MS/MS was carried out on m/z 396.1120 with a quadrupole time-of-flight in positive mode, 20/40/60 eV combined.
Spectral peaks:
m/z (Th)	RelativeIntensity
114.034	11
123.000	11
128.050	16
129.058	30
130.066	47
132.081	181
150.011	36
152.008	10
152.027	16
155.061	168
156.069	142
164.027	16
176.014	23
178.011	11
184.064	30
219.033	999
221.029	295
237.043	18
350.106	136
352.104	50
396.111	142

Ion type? [M+H]+. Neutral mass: 395.1037. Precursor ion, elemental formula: C21H19ClN3O3+. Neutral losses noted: CH2O2 (formic acid (or H2O + CO)) to 350.106. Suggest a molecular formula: C21H18ClN3O3. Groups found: carboxylic acid; amide; benzene ring; pyrazole; aryl chloride. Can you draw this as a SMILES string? Cc1cc(C(=O)N2Cc3ccccc3CC2C(=O)O)nn1-c1ccccc1Cl.
